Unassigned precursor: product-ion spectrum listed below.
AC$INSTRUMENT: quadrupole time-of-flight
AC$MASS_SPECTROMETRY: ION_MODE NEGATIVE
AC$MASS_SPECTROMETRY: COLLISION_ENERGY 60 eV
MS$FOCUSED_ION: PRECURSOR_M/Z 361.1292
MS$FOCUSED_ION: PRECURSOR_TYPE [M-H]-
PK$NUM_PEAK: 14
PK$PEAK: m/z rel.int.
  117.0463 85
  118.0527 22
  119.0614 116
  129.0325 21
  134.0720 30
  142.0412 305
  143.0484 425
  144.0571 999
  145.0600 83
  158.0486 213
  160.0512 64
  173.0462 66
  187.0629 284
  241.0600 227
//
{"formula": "C18H17F3N4O", "smiles": "Cc1[nH]c2ncnc(NC(=O)c3ccc(CCC(F)(F)F)cc3)c2c1C"}
